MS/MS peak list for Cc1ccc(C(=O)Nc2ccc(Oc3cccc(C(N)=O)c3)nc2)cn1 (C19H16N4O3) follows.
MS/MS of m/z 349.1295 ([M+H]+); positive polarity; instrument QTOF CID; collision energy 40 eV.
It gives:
abundant (>30%): m/z 120.0454 [C7H6NO+],185.0721 [C11H9N2O+],304.1093 [C18H14N3O2+],332.1044 [C19H14N3O3+]
less abundant (5-30%): m/z 158.0618,184.0713,211.0513 [C12H7N2O2+],212.0828 [C12H10N3O+],276.1142 [C17H14N3O+]
CCS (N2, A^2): 176.0
